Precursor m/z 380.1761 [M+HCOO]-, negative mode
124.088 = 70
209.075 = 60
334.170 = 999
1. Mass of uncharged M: 335.1780
2. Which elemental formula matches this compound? C16H25N5OS
3. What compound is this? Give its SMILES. c1(C(C)NC(=O)Nc2cc(CC)nn2C)nc(C(C)(C)C)cs1
4. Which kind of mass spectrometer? Orbitrap ID-X
5. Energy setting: 15% (normalized)
